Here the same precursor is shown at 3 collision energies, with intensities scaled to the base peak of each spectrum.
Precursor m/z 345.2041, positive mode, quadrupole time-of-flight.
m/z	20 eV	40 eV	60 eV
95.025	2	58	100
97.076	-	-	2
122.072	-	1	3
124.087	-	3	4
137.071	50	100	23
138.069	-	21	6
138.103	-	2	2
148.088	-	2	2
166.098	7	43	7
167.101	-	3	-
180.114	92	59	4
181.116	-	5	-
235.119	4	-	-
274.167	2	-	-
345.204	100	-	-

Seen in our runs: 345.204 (C17H25N6O2+) tops the low-energy scan, 95.025 (C4H3N2O+) tops the high-energy scan.
adduct: [M+H]+
formula: C17H24N6O2
smiles: CCCn1cc(C(=O)N2CCOC(c3ccnc(N(C)C)n3)C2)cn1
